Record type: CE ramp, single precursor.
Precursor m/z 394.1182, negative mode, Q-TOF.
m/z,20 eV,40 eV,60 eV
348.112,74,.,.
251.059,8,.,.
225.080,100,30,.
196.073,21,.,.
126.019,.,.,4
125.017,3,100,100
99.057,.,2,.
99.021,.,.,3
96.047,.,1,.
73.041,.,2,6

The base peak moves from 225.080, C11H14ClN2O-, at the lowest energy to 125.017, C7H6Cl-, at the highest.
Question: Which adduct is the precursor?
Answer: [M+HCOO]-
Question: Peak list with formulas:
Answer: 348.112 C17H19ClN3O3-; 225.080 C11H14ClN2O-; 196.073 C8H10N3O3-; 125.017 C7H6Cl-
Question: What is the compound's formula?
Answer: C17H20ClN3O3
Question: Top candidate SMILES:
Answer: CC(Cc1cccc(Cl)c1)NC(=O)CNC(=O)NCc1ccco1
